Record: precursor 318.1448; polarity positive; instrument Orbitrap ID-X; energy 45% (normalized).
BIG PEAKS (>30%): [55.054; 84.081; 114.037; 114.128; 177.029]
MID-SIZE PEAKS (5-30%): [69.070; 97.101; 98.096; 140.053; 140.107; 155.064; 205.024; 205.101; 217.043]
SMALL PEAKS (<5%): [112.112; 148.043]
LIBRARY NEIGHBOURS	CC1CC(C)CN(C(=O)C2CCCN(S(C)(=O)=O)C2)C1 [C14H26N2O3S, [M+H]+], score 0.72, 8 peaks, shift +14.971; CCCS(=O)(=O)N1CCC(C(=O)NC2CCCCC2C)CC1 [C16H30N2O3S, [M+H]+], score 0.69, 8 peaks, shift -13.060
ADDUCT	[M+H]+
FORMULA	C14H21F2N3OS
DIAGNOSTIC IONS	84.081 = tetrahydropyridinium (piperidine type)
GROUPS	amide; piperidine; thiazole
SMILES	CC1CCCN(C(=O)Cc2csc(NCC(F)F)n2)C1C
